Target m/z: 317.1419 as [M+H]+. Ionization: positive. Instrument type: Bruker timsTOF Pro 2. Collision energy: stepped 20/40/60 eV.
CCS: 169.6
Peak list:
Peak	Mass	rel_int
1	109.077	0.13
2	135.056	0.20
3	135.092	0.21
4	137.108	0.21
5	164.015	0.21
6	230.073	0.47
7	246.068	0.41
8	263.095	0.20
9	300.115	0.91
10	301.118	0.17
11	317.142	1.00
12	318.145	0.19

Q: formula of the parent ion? C16H18FN4O2+
MS2 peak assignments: 300.115 C16H15FN3O2+, 263.095 C12H12FN4O2+, 246.068 C12H9FN3O2+, 230.073 C12H9FN3O+, 164.015 C8H3FNO2+, 135.056 C7H7N2O+
Which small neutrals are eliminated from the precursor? H3N (ammonia) to 300.115
Write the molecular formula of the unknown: C16H17FN4O2
SMILES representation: Cn1ncc(C2CCC2)c1C(=O)Nc1ccc(F)c(C(N)=O)c1
Exam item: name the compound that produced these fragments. N-(3-carbamoyl-4-fluorophenyl)-4-cyclobutyl-1-methyl-1H-pyrazole-5-carboxamide
